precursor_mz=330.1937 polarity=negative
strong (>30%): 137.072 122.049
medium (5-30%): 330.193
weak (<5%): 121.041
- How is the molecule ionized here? [M-H]-
- Molecular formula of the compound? C17H25N5O2
- Fragment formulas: 137.072 C7H9N2O-
- Suggested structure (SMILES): CCc1nn(C)c(CC)c1CNC(=O)Nc1ccc(OC)nc1C
- MS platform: Bruker timsTOF Pro 2
- Which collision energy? stepped 20/40/60 eV
- CCS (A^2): 189.5
